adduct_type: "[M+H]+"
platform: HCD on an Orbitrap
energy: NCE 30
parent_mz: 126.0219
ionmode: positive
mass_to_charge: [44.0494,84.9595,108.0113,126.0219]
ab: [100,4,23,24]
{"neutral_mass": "125.0147", "formula": "C2H7NO3S", "fragments": "108.0113 C2H6NO2S+; 44.0494 C2H6N+", "rdbe": "0", "smiles": "NCCS(=O)(=O)O", "name": "taurine"}
